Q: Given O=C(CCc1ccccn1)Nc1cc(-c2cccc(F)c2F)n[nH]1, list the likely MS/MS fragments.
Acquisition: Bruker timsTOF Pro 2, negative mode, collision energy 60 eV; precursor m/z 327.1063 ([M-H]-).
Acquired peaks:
- 194.053/100 <C9H6F2N3->
- 113.020/55 <C6H3F2->
- 119.030/43
- 99.025/25
- 93.014/7 <C6H2F->
- 220.034/5 <C10H4F2N3O->
- 220.029/2
